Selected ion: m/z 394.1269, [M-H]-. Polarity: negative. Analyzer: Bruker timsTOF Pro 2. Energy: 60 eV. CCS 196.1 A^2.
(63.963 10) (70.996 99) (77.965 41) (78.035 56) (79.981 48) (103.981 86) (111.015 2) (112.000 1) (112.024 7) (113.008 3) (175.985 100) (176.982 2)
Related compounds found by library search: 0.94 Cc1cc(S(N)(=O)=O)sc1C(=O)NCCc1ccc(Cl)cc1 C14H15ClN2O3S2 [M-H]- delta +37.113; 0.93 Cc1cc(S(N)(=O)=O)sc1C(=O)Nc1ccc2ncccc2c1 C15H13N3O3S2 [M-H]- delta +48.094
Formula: C18H25N3O3S2
Structural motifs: amide; tertiary amine; sulfonamide; benzene ring; thiophene
Suggested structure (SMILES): CCc1ccc(C(CNC(=O)c2sc(S(N)(=O)=O)cc2C)N(C)C)cc1
